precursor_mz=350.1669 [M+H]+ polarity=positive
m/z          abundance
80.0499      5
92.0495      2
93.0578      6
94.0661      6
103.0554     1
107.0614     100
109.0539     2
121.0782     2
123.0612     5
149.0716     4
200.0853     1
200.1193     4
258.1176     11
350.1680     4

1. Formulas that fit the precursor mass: C21H20FN3O (+1.7 ppm), C13H19N9O3 (-4.2 ppm), C8H22F3N9OS (-6.8 ppm); 51 CHNOPSFCl formulas within 10 ppm
2. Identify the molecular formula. C21H20FN3O
3. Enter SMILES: O=C(CCc1ccccc1F)N(Cc1ccncc1)Cc1cccnc1
4. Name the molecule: 3-(2-fluorophenyl)-N-[(pyridin-3-yl)methyl]-N-[(pyridin-4-yl)methyl]propanamide
5. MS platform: Bruker timsTOF Pro 2
6. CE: 40 eV
7. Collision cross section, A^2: 178.9
